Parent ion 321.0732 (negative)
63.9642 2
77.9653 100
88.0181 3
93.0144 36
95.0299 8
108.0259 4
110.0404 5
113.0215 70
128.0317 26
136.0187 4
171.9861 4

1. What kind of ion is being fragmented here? [M-H]-
2. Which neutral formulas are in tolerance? C10H11ClN10O (-0.3 ppm), C12H16F2N2O4S (+1.8 ppm), C10H18F4N2OS2 (+2.5 ppm); 86 CHNOPSFCl formulas within 10 ppm
3. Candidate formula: C12H16F2N2O4S
4. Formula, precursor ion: C12H15F2N2O4S-
5. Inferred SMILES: NCCCCC(NS(=O)(=O)c1cccc(F)c1F)C(=O)O
6. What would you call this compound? (2S)-6-amino-2-(2,3-difluorobenzenesulfonamido)hexanoic acid
7. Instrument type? Bruker timsTOF Pro 2
8. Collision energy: 60 eV
9. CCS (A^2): 163.7
